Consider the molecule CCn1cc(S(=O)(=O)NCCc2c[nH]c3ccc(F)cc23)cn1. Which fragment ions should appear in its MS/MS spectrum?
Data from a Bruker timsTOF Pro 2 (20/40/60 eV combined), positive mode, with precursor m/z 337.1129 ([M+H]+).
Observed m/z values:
#m/e | RA | Ion
162.0720 | 100 | C10H9FN+
115.0546 | 9 | C9H7+
161.0640 | 7 | 
135.0611 | 5 | 
142.0660 | 4 | 
148.0563 | 3 | C9H7FN+
133.0460 | 2 | C9H6F+
CCS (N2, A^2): 243.8
